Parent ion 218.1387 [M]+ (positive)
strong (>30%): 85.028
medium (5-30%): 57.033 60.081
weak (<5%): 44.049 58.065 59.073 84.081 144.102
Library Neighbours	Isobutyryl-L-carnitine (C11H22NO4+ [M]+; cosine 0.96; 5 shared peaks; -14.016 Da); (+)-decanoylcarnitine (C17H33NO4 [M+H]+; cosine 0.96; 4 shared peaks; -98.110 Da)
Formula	C10H20NO4+
Fragments	85.028 C4H5O2+; 60.081 C3H10N+; 57.033 C3H5O+
Diagnostic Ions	85.028 = acylcarnitine marker; 60.081 = protonated trimethylamine
Np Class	Fatty acids; Fatty esters; Fatty acyl carnitines
Groups	carboxylic acid; ester; quaternary ammonium
Smiles	CCC(=O)OC(CC(=O)O)C[N+](C)(C)C
Name	Propionyl-L-Carnitine
Instrument	Orbitrap ID-X
Collision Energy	NCE 60%
